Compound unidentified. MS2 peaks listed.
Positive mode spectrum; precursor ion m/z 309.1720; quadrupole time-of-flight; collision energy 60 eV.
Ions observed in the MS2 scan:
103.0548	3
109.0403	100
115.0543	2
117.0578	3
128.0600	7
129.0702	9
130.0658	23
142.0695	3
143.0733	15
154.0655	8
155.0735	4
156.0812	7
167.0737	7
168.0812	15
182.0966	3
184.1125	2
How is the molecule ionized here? [M+H]+. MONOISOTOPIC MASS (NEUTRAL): 308.1637. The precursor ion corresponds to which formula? C18H21N4O+. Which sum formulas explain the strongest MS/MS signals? 168.0812 C12H10N+, 143.0733 C10H9N+, 130.0658 C9H8N+, 129.0702 C10H9+, 109.0403 C5H5N2O+. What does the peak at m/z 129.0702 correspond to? C10H9+. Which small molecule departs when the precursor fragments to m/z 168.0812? C6H11N3O. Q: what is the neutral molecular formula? C18H20N4O. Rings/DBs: 11. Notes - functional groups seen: amide; benzene ring; indole; piperidine; pyrazole. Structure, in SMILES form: Cn1nccc1C(=O)N1CCCCC1c1cc2ccccc2[nH]1. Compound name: 2-[1-(1-methyl-1H-pyrazole-5-carbonyl)piperidin-2-yl]-1H-indole.
